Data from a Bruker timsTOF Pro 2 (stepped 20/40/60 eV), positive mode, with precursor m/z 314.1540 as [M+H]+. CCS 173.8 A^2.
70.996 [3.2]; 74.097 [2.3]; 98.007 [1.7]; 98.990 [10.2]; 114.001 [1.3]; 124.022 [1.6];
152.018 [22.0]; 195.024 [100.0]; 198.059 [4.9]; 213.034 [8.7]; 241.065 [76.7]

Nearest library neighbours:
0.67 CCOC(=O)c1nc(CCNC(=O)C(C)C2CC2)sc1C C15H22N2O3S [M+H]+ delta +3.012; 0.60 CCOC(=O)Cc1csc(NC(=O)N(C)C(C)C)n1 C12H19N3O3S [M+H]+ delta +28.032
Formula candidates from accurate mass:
C14H23N3O3S (+2.3 ppm), C12H28NO4PS (-3.0 ppm), C12H20FN7S (-5.7 ppm); 33 CHNOPSFCl formulas within 10 ppm
Based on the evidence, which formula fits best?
C14H23N3O3S
Main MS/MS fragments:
241.065 C10H13N2O3S+; 213.034 C8H9N2O3S+; 198.059 C9H12NO2S+; 195.024 C8H7N2O2S+; 152.018 C7H6NOS+
Proposed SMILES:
CCOC(=O)c1nc(CCNC(=O)N(C)C(C)C)sc1C
